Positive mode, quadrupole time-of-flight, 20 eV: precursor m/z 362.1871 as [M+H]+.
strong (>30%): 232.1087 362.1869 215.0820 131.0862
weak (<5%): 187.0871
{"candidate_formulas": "C15H28F4NO2P (+1.2 ppm), C22H23N3O2 (+2.2 ppm), C12H24FN9OS (-2.9 ppm); 57 CHNOPSFCl formulas within 10 ppm", "formula": "C22H23N3O2", "groups": "amide; benzene ring; pyrimidine", "smiles": "O=C(CCCc1nc2ccccc2c(=O)[nH]1)NC1CCCc2ccccc21"}
